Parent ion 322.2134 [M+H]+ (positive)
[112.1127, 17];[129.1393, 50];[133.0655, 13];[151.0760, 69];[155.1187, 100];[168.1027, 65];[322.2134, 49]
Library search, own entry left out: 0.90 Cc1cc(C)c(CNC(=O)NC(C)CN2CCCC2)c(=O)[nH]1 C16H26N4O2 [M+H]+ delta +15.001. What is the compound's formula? C17H27N3O3. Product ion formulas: 168.1027 C9H14NO2+, 155.1187 C8H15N2O+, 151.0760 C9H11O2+. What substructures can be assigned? alcohol; secondary amine; urea; benzene ring. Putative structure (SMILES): O=C(NCc1ccccc1OCCO)NCC1CCCCCN1. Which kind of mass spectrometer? Bruker timsTOF Pro 2. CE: 20 eV. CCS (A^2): 176.2.
